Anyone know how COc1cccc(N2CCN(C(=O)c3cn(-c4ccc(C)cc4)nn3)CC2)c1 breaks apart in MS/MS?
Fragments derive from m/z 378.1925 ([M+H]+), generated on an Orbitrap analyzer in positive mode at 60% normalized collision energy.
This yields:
{56.049, 0.04}(C3H6N+) {91.054, 0.08}(C7H7+) {109.065, 0.03}(C7H9O+) {115.054, 0.03}(C9H7+) {117.057, 0.13}(C8H7N+) {118.065, 0.07}(C8H8N+) {130.065, 0.11}(C9H8N+) {131.073, 0.05}(C9H9N+) {132.081, 0.08}(C9H10N+) {134.060, 0.06}(C8H8NO+) {136.076, 0.05}(C8H10NO+) {142.065, 0.04}(C10H8N+) {143.073, 0.03}(C10H9N+) {145.052, 0.03}(C9H7NO+) {148.076, 0.03}(C9H10NO+) {150.091, 0.04}(C9H12NO+) {158.060, 0.16}(C10H8NO+) {159.068, 0.06}(C10H9NO+) {160.076, 1.00}(C10H10NO+) {162.091, 0.04}(C10H12NO+)
